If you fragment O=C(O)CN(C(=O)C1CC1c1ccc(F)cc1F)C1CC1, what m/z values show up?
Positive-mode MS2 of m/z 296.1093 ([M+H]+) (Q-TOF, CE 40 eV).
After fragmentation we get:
1) (127.036,41%)
2) (133.046,56%)
3) (151.036,14%)
4) (153.052,100%)
5) (163.036,98%)
6) (180.039,6%)
7) (181.047,38%)
8) (191.042,14%)
CCS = 163.3
